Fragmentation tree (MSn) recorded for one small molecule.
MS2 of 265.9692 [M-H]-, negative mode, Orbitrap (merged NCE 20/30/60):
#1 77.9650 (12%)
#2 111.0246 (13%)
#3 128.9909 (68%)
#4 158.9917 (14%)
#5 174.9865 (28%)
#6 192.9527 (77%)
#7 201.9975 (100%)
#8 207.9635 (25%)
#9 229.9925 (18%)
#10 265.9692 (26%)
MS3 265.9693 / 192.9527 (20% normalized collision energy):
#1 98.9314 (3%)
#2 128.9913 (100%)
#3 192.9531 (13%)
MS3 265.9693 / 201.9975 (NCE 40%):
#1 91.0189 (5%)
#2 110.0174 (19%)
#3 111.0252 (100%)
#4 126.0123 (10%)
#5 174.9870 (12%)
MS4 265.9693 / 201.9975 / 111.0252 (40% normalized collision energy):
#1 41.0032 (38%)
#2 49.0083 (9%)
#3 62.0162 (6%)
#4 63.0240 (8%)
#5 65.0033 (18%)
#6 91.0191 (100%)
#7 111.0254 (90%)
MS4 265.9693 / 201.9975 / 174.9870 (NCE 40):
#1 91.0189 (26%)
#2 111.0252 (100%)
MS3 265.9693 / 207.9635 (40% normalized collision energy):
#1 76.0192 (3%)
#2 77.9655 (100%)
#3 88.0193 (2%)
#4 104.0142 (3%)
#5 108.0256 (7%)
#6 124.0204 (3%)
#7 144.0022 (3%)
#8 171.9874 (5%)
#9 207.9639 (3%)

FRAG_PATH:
C8H6ClFNO4S-, minus C2H3NO2 gives C6H3ClFO2S-
C8H6ClFNO4S-, minus CHClO gives C7H5FNO3S-, minus CHN gives C6H4FO3S-
C8H6ClFNO4S-, minus C2H2O2 gives C6H4ClFNO2S-
Q: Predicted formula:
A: C8H7ClFNO4S
Q: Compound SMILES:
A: O=C(O)CNS(=O)(=O)c1ccc(F)cc1Cl
